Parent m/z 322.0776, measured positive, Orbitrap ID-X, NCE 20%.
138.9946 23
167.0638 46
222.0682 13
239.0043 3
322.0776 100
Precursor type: [M+H]+
Possible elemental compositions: C15H16ClN3OS (+0.2 ppm), C21H8FN3 (+0.3 ppm), C14H18Cl2FNO2 (+1.4 ppm), C8H7F4N9O (-2.0 ppm); 36 CHNOPSFCl formulas within 5 ppm
Formula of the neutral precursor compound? C15H16ClN3OS
Detected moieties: amide, benzene ring, piperidine, aryl chloride
What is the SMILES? Cc1nnc(C2CCCN(C(=O)c3ccc(Cl)cc3)C2)s1
